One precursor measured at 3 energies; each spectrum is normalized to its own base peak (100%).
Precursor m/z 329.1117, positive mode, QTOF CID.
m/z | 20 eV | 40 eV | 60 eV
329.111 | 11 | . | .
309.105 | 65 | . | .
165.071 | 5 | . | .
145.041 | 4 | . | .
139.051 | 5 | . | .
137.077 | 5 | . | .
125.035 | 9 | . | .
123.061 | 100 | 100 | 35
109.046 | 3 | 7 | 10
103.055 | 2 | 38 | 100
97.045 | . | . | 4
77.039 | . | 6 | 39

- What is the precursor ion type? [M+H]+
- Top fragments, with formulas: 309.105 C15H15F2N2O3+; 103.055 C8H7+; 77.039 C6H5+
- Formula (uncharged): C15H15F3N2O3
- Tentative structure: Cc1onc(OC(F)F)c1NC(=O)CC(C)c1ccccc1F
- Structure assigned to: N-[3-(difluoromethoxy)-5-methyl-1,2-oxazol-4-yl]-3-(2-fluorophenyl)butanamide
